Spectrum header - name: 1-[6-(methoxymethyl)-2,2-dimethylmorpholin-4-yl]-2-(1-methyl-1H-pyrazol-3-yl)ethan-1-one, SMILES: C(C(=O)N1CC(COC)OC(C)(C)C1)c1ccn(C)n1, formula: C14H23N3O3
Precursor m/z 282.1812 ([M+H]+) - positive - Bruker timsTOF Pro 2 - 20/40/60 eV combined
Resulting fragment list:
84.082  12 C5H10N+
86.097  4 C5H12N+
95.061  98 C5H7N2+
110.097  6 C7H12N+
123.056  12 C6H7N2O+
128.108  5 C7H14NO+
142.123  12 C8H16NO+
160.134  53 C8H18NO2+
167.119  4
210.124  6 C10H16N3O2+
250.156  9 C13H20N3O2+
264.172  100 C14H22N3O2+
282.182  92 C14H24N3O3+
CCS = 168.6
